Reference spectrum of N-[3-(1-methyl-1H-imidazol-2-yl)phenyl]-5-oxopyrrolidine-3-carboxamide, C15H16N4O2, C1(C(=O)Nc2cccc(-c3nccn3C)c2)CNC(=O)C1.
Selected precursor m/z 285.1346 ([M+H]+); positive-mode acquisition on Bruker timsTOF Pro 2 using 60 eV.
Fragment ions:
mz,int %,label
145.0764,100,C9H9N2+
173.0940,86,
146.0837,80,C9H10N2+
200.0823,67,C11H10N3O+
172.0871,60,C10H10N3+
157.0759,56,C10H9N2+
228.1134,55,C13H14N3O+
174.1024,48,C10H12N3+
156.0682,27,C10H8N2+
119.0609,26,
175.0871,22,C10H11N2O+
132.0685,17,C8H8N2+
226.0983,17,C13H12N3O+
131.0624,15,C8H7N2+
116.0497,14,C8H6N+
130.0654,11,C9H8N+
133.0760,9,C8H9N2+
117.0574,9,C8H7N+
184.0873,9,C11H10N3+
198.1032,7,C12H12N3+
